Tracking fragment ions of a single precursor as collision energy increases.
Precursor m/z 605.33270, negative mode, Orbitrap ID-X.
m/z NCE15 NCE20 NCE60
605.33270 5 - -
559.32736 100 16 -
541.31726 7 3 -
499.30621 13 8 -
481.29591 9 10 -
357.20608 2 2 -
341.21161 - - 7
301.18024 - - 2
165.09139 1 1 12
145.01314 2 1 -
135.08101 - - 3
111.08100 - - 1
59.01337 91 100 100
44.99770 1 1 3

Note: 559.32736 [C32H47O8-] is the top peak at low CE, replaced by 59.01337 [C2H3O2-] once the energy is high.
1. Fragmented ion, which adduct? [M+HCOO]-
2. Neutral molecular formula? C32H48O8
3. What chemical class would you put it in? Lipids and lipid-like molecules / Steroids and steroid derivatives
4. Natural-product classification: Terpenoids > Triterpenoids > Cucurbitane triterpenoids
5. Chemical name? Dihydrocucurbitacin b
6. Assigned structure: C1C=C2C(CC(O)C(=O)C2(C)C)C2(C)C(=O)CC3(C)C(C(C)(O)C(=O)CCC(C)(C)OC(C)=O)C(O)CC3(C)C12
7. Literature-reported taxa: Bryonia alba, Wilbrandia ebracteata, Bryonia dioica and 2 more
